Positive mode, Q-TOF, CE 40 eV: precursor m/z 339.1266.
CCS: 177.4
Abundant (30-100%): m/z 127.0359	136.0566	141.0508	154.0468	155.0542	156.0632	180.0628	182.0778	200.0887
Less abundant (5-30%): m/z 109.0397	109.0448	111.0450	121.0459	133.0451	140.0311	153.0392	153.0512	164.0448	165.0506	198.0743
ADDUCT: [M+H]+
FORMULA: C15H16F2N4O3
SMILES: Cc1nonc1CNC(=O)N1CCOC(c2ccc(F)cc2F)C1
NAME: 2-(2,4-difluorophenyl)-N-[(4-methyl-1,2,5-oxadiazol-3-yl)methyl]morpholine-4-carboxamide
